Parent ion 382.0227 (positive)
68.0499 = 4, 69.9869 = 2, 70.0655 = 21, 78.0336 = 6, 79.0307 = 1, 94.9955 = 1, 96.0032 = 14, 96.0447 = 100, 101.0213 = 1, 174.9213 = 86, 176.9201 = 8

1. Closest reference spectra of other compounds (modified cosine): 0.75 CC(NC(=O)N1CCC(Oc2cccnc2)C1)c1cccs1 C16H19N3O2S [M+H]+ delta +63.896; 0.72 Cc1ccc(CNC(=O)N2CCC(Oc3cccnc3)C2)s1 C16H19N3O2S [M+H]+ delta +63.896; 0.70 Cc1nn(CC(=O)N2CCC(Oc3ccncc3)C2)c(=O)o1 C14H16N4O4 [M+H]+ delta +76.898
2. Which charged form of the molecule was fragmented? [M+H]+
3. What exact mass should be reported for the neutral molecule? 381.0147
4. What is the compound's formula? C15H16BrN3O2S
5. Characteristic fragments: 70.0655 = pyrrolinium (proline/pyrrolidine immonium)
6. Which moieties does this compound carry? urea; pyridine; pyrrolidine; thiophene; aryl bromide
7. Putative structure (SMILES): O=C(NCc1cc(Br)cs1)N1CCC(Oc2ccncc2)C1
8. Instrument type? Bruker timsTOF Pro 2
9. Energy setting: 60 eV
10. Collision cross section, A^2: 171.8
